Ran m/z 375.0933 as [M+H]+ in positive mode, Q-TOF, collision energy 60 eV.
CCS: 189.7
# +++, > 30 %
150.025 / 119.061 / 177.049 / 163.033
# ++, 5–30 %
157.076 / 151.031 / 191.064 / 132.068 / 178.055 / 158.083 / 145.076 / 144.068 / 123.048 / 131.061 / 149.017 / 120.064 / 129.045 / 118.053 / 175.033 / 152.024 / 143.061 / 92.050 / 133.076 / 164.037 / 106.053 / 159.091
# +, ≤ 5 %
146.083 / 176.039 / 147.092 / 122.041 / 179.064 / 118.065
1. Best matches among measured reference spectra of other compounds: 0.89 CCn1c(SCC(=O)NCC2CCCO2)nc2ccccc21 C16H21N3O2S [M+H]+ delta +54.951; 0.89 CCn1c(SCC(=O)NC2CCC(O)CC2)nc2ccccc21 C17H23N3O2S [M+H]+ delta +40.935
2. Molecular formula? C17H15FN4O3S
3. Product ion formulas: 191.064 C10H11N2S+, 150.025 C7H6N2S+, 119.061 C7H7N2+
4. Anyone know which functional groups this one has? amide; nitro; thioether; benzene ring; imidazole; aryl fluoride
5. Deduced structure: CCn1c(SCC(=O)Nc2cc([N+](=O)[O-])ccc2F)nc2ccccc21
